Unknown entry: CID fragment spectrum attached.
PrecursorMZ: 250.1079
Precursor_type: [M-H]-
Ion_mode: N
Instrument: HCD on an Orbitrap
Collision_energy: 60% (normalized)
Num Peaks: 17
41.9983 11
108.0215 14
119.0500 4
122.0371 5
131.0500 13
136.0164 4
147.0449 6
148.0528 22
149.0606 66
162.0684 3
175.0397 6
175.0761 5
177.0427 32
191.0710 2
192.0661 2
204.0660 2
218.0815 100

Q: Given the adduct [M-H]-, what is the neutral mass? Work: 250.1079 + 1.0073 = 251.1152 Da.
Neutral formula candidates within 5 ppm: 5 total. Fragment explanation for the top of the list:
C8H18ClN5O2 +1.1 ppm, 37%
C11H19F2NOS -1.5 ppm, 54%
C7H18N5O3P +1.8 ppm, 66%
C13H17NO4 -2.3 ppm, 100%
Final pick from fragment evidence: C13H17NO4, at -2.3 ppm, RDBE 6.
Peak-by-peak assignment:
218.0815 C12H12NO3-, loss of methanol (CH4O)
177.0427 C9H7NO3-, loss of C4H9O
149.0606 C9H9O2-, loss of C4H7NO2
148.0528 C9H8O2-, loss of C4H8NO2
131.0500 C9H7O-, loss of C4H9NO3
For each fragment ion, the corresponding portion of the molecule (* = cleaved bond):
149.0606 *Oc1cc(CC=C)cc(*)c1O
148.0528 *Oc1cc(CC=C)cc(*)c1O
131.0500 *c1cc(CC=C)cc(*)c1O
Thus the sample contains Alibendol (C13H17NO4), drawn as C=CCc1cc(OC)c(O)c(C(=O)NCCO)c1.
